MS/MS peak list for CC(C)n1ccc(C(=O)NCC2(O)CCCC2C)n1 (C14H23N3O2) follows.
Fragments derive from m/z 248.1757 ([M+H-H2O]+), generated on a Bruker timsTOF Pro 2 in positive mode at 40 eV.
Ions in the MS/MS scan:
m/z 95.025, I 999, assignment C4H3N2O+
m/z 137.072, I 543, assignment C7H9N2O+
m/z 95.086, I 109, assignment C7H11+
